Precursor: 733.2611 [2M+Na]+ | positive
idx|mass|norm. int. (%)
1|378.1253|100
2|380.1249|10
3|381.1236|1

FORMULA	C19H21N3O2S
INSTRUMENT	Bruker timsTOF Pro 2
COLLISION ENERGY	20/40/60 eV combined
CCS	257.6
